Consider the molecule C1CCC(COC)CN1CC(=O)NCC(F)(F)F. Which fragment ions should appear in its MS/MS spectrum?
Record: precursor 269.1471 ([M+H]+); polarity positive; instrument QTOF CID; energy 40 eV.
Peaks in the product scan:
**ABUNDANT** 110.0968 [C7H12N+], 142.1232 [C8H16NO+], 183.0742 [C6H10F3N2O+]
**LESS ABUNDANT** 82.0657 [C5H8N+], 112.0372 [C3H5F3N+]
**LOW ABUNDANCE** 95.0736 [C6H9N+], 237.1176, 269.1459 [C11H20F3N2O2+]
Collision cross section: 157.2
